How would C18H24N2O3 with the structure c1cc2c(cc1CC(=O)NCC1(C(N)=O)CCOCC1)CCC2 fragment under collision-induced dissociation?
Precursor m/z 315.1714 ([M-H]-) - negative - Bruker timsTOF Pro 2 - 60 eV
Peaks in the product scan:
80.052 6 C5H6N-
98.060 41 C5H8NO-
108.045 42 C6H6NO-
110.061 59 C6H8NO-
126.056 81 C6H8NO2-
128.071 100 C6H10NO2-
157.063 4 C6H9N2O3-
157.100 5 C7H13N2O2-
